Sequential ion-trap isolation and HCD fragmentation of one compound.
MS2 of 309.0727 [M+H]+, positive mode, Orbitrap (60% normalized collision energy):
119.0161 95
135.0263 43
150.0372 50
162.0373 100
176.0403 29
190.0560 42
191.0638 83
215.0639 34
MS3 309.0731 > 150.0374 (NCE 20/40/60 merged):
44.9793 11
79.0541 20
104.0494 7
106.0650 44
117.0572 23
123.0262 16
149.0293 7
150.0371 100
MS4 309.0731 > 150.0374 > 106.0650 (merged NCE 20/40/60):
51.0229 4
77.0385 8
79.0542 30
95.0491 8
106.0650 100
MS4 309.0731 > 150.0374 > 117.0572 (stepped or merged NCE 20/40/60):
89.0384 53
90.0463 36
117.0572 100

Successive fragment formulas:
C14H17N2O2S2+ -(C6H9NO2S)-> C8H8NS+ -(CS)-> C7H8N+
C14H17N2O2S2+ -(C6H9NO2S)-> C8H8NS+ -(HS)-> C8H7N+
Q: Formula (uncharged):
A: C14H16N2O2S2
Q: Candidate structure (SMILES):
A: CN(c1nc(-c2ccccc2)cs1)C1CCS(=O)(=O)C1
